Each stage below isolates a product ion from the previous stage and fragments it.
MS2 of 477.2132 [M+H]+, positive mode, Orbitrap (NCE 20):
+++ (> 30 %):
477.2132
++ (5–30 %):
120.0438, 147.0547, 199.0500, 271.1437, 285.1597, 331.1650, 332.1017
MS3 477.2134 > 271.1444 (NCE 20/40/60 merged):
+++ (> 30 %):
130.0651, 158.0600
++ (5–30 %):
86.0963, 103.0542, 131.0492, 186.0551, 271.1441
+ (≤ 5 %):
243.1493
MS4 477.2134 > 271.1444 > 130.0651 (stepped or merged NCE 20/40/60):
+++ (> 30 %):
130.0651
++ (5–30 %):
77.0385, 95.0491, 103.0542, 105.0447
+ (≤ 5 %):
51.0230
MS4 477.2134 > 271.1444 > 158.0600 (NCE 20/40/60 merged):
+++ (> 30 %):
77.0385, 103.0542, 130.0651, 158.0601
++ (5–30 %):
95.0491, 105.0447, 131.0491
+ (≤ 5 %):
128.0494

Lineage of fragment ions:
C26H29N4O5+ -(C10H10N2O3)-> C16H19N2O2+ -(C7H11NO2)-> C9H8N+
C26H29N4O5+ -(C10H10N2O3)-> C16H19N2O2+ -(C6H11NO)-> C10H8NO+
- Chemical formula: C26H28N4O5
- Structural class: Carboxylic acids and derivatives / Amino acids, peptides, and analogues
- Canonical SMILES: COC(=O)C(CC1(O)c2ccccc2N2C(=O)C(CC(C)C)NC21)n1cnc2ccccc2c1=O
